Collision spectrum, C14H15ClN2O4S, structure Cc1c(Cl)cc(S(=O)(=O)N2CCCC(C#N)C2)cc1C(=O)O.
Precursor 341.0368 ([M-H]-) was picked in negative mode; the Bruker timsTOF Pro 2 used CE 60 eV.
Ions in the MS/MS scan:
173.0379 999
64.9695 799 HO2S-
109.0763 469 C6H9N2-
63.9619 143 O2S-
170.9679 65 C7H4ClOS-
CCS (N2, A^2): 185.1
